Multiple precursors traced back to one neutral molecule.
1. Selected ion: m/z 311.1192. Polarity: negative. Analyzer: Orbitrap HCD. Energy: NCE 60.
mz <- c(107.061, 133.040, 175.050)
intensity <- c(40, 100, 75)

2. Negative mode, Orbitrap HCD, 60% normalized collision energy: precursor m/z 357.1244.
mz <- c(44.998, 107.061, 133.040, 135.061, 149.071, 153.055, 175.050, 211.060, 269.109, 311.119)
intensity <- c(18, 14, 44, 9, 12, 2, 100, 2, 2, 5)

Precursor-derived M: 312.1265 from 311.1192 as [M-H]-, 312.1262 from 357.1244 as [M+HCOO]-.
What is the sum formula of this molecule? C18H17FN2O2
Product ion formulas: from the [M+HCOO]- precursor, 175.050 C9H7N2O2-; 149.071 C8H9N2O-; 135.061 C9H8F-; 133.040 C7H5N2O-; 107.061 C6H7N2-
Please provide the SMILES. CC(=O)Nc1cccc(NC(=O)C2(c3ccc(F)cc3)CC2)c1
